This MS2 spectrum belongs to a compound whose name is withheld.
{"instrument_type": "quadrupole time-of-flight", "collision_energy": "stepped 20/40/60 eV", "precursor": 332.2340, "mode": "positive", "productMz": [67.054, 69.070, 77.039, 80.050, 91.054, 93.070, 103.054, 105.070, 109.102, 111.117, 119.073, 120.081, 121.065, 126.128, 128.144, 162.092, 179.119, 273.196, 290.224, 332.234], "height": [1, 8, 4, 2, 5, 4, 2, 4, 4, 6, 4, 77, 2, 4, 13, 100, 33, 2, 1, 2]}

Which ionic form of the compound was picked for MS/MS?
[M+H]+
Determine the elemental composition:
C19H29N3O2
Proposed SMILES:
N(Cc1cccc(CNC(C)=O)c1)C(=O)NCC1CCC(C)CC1
